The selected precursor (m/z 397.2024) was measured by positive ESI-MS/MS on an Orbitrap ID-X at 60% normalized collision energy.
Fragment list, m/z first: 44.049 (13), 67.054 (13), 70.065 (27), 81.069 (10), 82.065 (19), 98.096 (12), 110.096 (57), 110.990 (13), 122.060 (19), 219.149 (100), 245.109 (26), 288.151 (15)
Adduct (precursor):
[M+H]+
Which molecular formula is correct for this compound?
C22H25FN4O2
Annotated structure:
Cc1nc2cc(F)ccc2c(=O)n1CC1CCN(Cc2cc(C3CC3)on2)CC1
